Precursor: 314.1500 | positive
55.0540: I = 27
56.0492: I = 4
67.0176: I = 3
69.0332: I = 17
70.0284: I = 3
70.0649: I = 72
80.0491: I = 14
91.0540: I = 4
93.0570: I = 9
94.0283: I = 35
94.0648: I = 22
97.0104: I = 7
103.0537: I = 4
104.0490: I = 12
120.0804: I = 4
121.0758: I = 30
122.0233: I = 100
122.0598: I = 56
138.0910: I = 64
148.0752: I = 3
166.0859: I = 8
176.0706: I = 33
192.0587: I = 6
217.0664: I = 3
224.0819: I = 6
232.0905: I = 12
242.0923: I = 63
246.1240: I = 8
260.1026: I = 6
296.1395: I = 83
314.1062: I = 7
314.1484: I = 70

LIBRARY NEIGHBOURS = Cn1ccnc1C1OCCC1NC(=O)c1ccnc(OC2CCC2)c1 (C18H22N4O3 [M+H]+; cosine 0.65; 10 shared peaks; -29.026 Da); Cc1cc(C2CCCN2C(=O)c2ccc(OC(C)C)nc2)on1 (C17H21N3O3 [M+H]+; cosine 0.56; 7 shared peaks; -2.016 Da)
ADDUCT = [M+H]+
NEUTRAL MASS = 313.1426
FORMULA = C17H19N3O3
FRAGMENTS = 296.1395 C17H18N3O2+; 242.0923 C13H12N3O2+; 176.0706 C10H10NO2+; 122.0598 C7H8NO+; 122.0233 C6H4NO2+; 121.0758 C7H9N2+; 94.0283 C5H4NO+; 55.0540 C4H7+
GROUPS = amide; alcohol; pyridine
SMILES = C(NC(=O)c1ccnc(OCC2CC2)c1)C(O)c1ccccn1
INSTRUMENT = Orbitrap ID-X
COLLISION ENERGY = stepped or merged NCE 20/30/60
